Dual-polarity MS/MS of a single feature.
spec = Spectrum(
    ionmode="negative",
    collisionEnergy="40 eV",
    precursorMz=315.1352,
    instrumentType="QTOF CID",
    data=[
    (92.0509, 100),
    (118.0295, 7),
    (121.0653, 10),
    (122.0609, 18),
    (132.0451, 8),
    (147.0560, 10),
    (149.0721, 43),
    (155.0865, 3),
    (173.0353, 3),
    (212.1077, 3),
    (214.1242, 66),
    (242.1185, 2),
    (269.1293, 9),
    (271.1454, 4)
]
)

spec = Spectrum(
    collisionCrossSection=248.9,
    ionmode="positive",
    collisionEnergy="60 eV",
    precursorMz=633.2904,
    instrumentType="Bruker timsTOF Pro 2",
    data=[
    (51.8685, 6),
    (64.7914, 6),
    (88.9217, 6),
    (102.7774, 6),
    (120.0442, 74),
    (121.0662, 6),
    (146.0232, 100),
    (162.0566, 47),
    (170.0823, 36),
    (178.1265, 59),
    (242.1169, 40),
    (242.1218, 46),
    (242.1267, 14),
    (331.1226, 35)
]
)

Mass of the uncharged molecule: 316.1425 from 315.1352 as [M-H]-, 316.1416 from 633.2904 as [2M+H]+.
Suggest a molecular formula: C17H20N2O4
Label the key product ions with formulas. from the [M-H]- precursor, 214.1242 C14H16NO-, 149.0721 C8H9N2O-, 122.0609 C7H8NO-, 121.0653 C8H9O-, 92.0509 C6H6N-
Which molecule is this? 2-({4-[2-(cyclohex-1-en-1-yl)acetamido]phenyl}formamido)acetic acid
Connectivity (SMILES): O=C(O)CNC(=O)c1ccc(NC(=O)CC2=CCCCC2)cc1
